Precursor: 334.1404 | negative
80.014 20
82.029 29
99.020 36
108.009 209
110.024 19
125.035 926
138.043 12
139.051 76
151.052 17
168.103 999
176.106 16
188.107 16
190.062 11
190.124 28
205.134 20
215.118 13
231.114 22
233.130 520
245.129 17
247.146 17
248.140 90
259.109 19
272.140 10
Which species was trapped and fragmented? [M-H]-. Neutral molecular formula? C16H21N3O5. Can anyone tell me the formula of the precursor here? C16H20N3O5-. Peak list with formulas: 248.140 C13H18N3O2-, 168.103 C9H14NO2-, 139.051 C6H7N2O2-, 125.035 C5H5N2O2-, 108.009 C5H2NO2-. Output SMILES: C1CCC2C(C1)CC(C(=O)O)N2C(=O)Cn1ccc(=O)n(C)c1=O. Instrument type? Bruker timsTOF Pro 2. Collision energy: 40 eV. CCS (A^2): 181.7.
